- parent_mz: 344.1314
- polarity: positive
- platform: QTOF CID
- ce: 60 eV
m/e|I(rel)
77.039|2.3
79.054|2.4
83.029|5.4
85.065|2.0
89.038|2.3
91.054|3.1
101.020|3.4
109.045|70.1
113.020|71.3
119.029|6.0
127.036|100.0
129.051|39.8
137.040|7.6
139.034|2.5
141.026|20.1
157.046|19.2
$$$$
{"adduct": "[M+H]+", "neutral_mass": "343.1231", "precursor_ion": "C16H20F2NO5+", "fragments": "157.046 C8H7F2O+, 129.051 C7H7F2+, 127.036 C7H5F2+, 113.020 C6H3F2+, 109.045 C7H6F+", "diagnostic_ions": "109.045 = fluorobenzyl; 77.039 = phenyl", "formula": "C16H19F2NO5", "rdbe": "7", "groups": "carboxylic acid; amide; benzene ring; aryl fluoride", "smiles": "CC(Oc1ccc(F)c(F)c1)C(=O)N(CC(=O)O)C1CCOCC1", "name": "2-[2-(3,4-difluorophenoxy)-N-(oxan-4-yl)propanamido]acetic acid"}
